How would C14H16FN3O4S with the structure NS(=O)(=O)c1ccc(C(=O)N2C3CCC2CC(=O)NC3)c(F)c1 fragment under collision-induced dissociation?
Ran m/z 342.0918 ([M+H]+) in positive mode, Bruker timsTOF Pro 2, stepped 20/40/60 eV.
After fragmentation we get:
- +++ [above 30% of base peak]: 138.0350 [C7H5FNO+] 139.0193 201.9972 [C7H5FNO3S+] 300.0817 [C12H15FN3O3S+] 324.0818 [C14H15FN3O3S+] 325.0689 [C14H14FN2O4S+] 342.0921 [C14H17FN3O4S+]
- ++ [5-30%]: 77.0393 79.0546 [C6H7+] 80.0500 [C5H6N+] 82.0657 [C5H8N+] 83.0297 110.0400 [C6H5FN+] 123.0918 [C7H11N2+] 219.0239 [C7H8FN2O3S+] 283.0550 [C12H12FN2O3S+]
Collision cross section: 182.0
